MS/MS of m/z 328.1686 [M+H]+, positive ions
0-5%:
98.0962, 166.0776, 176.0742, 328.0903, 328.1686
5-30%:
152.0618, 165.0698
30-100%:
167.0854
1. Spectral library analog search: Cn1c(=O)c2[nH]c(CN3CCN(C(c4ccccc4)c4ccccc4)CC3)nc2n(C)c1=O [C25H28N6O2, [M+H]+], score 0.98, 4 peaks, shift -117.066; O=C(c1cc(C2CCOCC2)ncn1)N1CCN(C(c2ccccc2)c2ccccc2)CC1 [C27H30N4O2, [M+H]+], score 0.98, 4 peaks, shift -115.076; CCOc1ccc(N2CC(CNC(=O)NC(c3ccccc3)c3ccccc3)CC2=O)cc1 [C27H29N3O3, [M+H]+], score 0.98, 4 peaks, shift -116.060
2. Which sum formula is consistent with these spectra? C23H21NO
3. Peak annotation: 167.0854 C13H11+; 166.0776 C13H10+; 165.0698 C13H9+
4. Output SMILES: O=C(NC(c1ccccc1)c1ccccc1)C1CC1c1ccccc1
5. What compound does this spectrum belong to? N-benzhydryl-2-phenylcyclopropane-1-carboxamide
6. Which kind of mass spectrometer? Orbitrap ID-X
7. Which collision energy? stepped or merged NCE 20/30/60
